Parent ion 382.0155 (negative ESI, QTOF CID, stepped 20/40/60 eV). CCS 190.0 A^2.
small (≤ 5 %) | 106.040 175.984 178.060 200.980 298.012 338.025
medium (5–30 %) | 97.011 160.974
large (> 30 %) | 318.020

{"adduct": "[M-H]-", "neutral_mass": "383.0221", "precursor_ion": "C12H11F3N3O4S2-", "fragments": "338.025 C11H11F3N3O2S2-; 160.974 C5H5O2S2-; 97.011 C5H5S-", "neutral_losses": "CO2 (carbon dioxide) to 338.025", "formula": "C12H12F3N3O4S2", "rdbe": "7", "groups": "carboxylic acid, aniline nitrogen, sulfonamide, thiophene, pyrazole, trifluoromethyl", "smiles": "Cc1cc(S(=O)(=O)Nc2cc(C)n(CC(F)(F)F)n2)sc1C(=O)O"}
